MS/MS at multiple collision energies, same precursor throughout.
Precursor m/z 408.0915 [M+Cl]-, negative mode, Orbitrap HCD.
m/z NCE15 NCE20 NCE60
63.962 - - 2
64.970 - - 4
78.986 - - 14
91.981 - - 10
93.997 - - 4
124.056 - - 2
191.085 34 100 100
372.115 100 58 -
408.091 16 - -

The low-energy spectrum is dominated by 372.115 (C16H23ClN3O3S-), the high-energy spectrum by 191.085 (C7H15N2O2S-).
1. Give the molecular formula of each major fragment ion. 372.115 C16H23ClN3O3S-; 191.085 C7H15N2O2S-; 78.986 CH3O2S-
2. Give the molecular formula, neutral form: C16H24ClN3O3S
3. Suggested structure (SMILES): C(NS(C)(=O)=O)C1CCCCN1C(=O)NCCc1ccc(Cl)cc1
